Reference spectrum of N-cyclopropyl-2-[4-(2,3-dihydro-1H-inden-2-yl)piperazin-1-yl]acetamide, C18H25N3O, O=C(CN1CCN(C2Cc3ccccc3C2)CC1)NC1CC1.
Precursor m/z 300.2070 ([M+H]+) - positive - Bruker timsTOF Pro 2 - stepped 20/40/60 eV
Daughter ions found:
peaks <- data.frame(mz = c(300.208, 215.155, 117.070, 115.055, 99.092, 91.055, 70.065, 129.070, 172.113, 158.097, 184.145, 98.084),
  intensity = c(100, 58, 45, 23, 15, 9, 9, 9, 9, 8, 4, 4),
  ann = c("C18H26N3O+", "C14H19N2+", "C9H9+", "C9H7+", "C5H11N2+", "C7H7+", "C4H8N+", "C10H9+", "C12H14N+", "C11H12N+", "C9H18N3O+", "C5H10N2+"))
